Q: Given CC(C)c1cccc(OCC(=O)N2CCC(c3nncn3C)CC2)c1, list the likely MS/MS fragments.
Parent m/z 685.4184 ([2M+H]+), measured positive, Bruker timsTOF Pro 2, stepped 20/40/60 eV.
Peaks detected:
Intense [30-100%]: 343.2136 [C19H27N4O2+]
Moderate [5-30%]: 207.1253 [C10H15N4O+]
Faint [0-5%]: 325.2023 [C19H25N4O+]
Ion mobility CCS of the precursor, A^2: 259.9
